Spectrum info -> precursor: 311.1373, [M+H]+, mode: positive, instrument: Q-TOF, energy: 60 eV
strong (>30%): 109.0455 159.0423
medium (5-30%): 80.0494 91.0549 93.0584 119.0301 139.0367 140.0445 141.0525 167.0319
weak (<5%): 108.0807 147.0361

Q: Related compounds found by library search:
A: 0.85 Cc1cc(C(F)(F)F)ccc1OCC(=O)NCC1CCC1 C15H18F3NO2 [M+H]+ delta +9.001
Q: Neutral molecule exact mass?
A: 310.1293
Q: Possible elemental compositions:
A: C11H23N2O6P (+2.1 ppm), C16H17F3N2O (+2.3 ppm), C15H28Cl2S (+3.7 ppm); 38 CHNOPSFCl formulas within 10 ppm
Q: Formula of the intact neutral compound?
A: C16H17F3N2O
Q: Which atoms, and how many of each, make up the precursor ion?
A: C16H18F3N2O+
Q: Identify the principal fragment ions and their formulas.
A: 167.0319 C9H5F2O+; 159.0423 C8H6F3+; 108.0807 C7H10N+; 80.0494 C5H6N+
Q: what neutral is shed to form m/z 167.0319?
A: C7H13FN2
Q: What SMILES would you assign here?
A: N#CCCN(CC1CC1)C(=O)Cc1cccc(C(F)(F)F)c1
